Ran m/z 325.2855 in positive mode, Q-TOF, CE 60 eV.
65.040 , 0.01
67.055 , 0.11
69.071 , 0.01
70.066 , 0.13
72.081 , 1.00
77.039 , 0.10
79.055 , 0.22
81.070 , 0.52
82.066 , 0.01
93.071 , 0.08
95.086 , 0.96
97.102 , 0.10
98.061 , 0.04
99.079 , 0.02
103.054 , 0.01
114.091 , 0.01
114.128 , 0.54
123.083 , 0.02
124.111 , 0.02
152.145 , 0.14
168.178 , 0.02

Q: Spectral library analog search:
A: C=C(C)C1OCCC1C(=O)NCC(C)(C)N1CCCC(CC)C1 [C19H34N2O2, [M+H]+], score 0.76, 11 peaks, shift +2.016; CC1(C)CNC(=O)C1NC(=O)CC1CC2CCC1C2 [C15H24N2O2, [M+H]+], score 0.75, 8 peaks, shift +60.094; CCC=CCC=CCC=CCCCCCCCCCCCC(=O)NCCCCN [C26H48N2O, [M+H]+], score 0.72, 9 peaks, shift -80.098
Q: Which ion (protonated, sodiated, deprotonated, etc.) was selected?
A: [M+H]+
Q: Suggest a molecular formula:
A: C19H36N2O2
Q: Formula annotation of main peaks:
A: 152.145 C10H18N+; 114.128 C7H16N+; 95.086 C7H11+; 81.070 C6H9+; 79.055 C6H7+; 72.081 C4H10N+; 70.066 C4H8N+; 67.055 C5H7+
Q: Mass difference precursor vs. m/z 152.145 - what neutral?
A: C9H19NO2
Q: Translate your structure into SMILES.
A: O=C(CC1(O)CCCCC1)NCC(C)(C)N1CC(C)CC(C)C1
